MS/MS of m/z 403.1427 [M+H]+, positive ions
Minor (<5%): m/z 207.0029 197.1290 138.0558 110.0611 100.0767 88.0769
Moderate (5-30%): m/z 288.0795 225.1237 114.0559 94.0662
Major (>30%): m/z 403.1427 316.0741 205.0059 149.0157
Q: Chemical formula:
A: C21H23ClN2O4
Q: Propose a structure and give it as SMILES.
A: O=C(c1ccc(-c2ccccc2Cl)o1)N1CCCC(C(=O)N2CCOCC2)C1
Q: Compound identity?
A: 4-{1-[5-(2-chlorophenyl)furan-2-carbonyl]piperidine-3-carbonyl}morpholine
Q: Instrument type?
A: Bruker timsTOF Pro 2
Q: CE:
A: 20/40/60 eV combined
Q: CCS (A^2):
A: 198.0
